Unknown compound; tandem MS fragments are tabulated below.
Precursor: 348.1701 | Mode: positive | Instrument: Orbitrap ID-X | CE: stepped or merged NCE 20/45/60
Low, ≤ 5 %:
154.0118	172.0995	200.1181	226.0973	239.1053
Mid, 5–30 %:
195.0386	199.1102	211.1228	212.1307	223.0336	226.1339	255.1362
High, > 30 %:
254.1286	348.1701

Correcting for [M+H]+, the parent compound comes out at 348.1701 - 1.0073 = 347.1628 Da.
formula_candidates=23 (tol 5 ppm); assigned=C21H21N3O2; error=-1.6 ppm; rdbe=13
Peak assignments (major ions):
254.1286 C15H16N3O+, loss of C6H6O
226.1339 C14H16N3+, loss of C7H6O2
199.1102 C12H13N3+, loss of C9H9O2
Each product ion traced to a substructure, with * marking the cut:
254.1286 *C(C)C(=O)Nc1cccc(-c2cnc3n2CCC3)c1
199.1102 *Nc1cccc(-c2cnc3n2CCC3)c1
Taken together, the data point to CC(Oc1ccccc1)C(=O)Nc1cccc(-c2cnc3n2CCC3)c1 (C21H21N3O2).
